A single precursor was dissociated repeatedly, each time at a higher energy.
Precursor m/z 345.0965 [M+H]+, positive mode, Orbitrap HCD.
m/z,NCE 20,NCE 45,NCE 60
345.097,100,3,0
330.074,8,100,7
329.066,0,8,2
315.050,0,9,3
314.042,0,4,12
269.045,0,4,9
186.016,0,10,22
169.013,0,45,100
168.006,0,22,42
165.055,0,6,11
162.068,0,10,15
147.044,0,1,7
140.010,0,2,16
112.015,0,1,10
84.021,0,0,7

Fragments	330.074 C17H14O7+, 314.042 C16H10O7+, 165.055 C9H9O3+
Formula	C18H16O7
Np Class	Shikimates and Phenylpropanoids; Flavonoids
Smiles	COc1ccc(-c2cc(=O)c3c(O)c(OC)c(O)cc3o2)cc1OC
Name	Eupatilin
